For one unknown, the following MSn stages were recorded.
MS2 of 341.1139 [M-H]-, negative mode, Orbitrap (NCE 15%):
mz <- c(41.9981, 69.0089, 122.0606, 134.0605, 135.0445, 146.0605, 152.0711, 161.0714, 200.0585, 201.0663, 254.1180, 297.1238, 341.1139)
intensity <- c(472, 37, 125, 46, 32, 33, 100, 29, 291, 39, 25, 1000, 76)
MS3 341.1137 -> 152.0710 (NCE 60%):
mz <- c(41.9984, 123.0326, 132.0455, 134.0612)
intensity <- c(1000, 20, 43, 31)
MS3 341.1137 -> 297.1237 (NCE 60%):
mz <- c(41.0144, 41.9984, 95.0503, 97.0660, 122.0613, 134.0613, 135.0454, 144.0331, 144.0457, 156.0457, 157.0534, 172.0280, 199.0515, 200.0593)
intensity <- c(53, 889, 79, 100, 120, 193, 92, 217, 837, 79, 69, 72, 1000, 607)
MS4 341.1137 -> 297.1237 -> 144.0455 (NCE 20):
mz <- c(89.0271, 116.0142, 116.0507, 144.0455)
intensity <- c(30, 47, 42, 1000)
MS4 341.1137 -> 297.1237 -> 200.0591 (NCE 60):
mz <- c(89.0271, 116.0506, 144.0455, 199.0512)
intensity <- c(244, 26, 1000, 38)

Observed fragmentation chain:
C18H17N2O5- -(C10H7NO3)-> C8H10NO2-
C18H17N2O5- -(CO2)-> C17H17N2O3- -(C8H11NO2)-> C9H6NO-
C18H17N2O5- -(CO2)-> C17H17N2O3- -(C6H9O)-> C11H8N2O2-
FORMULA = C18H18N2O5
SMILES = O=C(NC(C(=O)O)c1ccc2c(c1)CCO2)c1noc2c1CCCC2
NAME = 2-(2,3-dihydro-1-benzofuran-5-yl)-2-[(4,5,6,7-tetrahydro-1,2-benzoxazol-3-yl)formamido]acetic acid
